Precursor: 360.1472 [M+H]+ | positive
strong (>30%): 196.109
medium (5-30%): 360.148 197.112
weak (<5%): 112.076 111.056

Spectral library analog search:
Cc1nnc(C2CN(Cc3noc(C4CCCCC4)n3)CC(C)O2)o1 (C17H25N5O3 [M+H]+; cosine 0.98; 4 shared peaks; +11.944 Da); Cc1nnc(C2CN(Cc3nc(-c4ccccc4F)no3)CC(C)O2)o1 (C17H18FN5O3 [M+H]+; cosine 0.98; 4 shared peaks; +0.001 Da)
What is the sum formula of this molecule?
C17H18FN5O3
Which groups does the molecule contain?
tertiary amine, benzene ring, morpholine, aryl fluoride
In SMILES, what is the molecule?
c1(C2CN(Cc3nc(-c4ccc(F)cc4)no3)CC(C)O2)nnc(C)o1
Instrument:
Bruker timsTOF Pro 2
Collision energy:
20 eV
CCS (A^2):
178.6
